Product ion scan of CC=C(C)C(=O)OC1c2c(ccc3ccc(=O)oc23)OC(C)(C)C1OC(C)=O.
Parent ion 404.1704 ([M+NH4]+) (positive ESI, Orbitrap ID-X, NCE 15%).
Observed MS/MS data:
227.0706 [0.11][C14H11O3+] 245.0811 [0.32][C14H13O4+] 287.0917 [1.00][C16H15O5+]
